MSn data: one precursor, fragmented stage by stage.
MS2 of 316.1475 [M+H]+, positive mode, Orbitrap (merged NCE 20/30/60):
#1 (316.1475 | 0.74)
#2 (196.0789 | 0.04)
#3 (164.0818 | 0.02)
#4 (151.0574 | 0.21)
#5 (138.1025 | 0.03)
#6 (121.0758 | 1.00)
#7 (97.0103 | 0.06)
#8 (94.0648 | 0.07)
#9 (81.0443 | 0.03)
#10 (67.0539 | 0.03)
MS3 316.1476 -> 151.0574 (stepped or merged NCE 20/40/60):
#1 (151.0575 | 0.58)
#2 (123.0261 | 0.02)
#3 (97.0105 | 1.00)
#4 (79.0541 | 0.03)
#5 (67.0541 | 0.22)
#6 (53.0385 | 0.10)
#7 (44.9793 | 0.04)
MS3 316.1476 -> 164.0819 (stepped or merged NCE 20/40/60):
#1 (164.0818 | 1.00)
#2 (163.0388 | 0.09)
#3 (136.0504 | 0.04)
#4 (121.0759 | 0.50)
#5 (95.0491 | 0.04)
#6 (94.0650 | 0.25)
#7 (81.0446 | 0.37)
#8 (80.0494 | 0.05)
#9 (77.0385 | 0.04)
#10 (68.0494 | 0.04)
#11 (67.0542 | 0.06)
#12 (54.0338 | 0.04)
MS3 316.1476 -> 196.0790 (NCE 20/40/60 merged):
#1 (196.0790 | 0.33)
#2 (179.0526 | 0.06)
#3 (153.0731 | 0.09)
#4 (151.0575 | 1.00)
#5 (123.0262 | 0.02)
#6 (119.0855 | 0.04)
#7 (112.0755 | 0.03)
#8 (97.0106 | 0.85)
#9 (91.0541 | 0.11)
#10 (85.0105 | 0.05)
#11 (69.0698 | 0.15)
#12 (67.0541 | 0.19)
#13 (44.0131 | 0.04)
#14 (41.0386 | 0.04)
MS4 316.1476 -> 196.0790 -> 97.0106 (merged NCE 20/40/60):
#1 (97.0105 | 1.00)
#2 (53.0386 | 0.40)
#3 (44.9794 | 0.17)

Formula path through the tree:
C17H22N3OS+ -(C8H11N3O)-> C9H11S+
C17H22N3OS+ -(C9H12S)-> C8H10N3O+
C17H22N3OS+ -(C7H8N2)-> C10H14NOS+ -(C5H9NO)-> C5H5S+
FORMULA	C17H21N3OS
SMILES	O=C(NC1CCn2nccc2C1)C1(c2cccs2)CCCC1
